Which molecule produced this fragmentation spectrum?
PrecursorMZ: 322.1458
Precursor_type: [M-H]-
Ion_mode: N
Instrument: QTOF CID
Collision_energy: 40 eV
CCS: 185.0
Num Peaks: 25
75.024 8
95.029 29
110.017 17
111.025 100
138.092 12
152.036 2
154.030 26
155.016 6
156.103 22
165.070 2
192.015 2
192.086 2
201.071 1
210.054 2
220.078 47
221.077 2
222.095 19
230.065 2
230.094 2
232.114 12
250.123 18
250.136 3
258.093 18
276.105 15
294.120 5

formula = C17H22FNO4
smiles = CCOc1c(F)cccc1C(=O)N1CCCC(CCC(=O)O)C1
